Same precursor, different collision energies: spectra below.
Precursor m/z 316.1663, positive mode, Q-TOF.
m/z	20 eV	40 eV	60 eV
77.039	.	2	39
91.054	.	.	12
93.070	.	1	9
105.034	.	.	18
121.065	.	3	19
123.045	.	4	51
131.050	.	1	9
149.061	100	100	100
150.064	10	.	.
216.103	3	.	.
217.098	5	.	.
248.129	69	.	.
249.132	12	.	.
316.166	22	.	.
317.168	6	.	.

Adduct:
[M+H]+
Determine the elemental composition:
C17H21N3O3
Top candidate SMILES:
c1cc2c(cc1CN1CC(OC)CC1c1ncc[nH]1)OCCO2
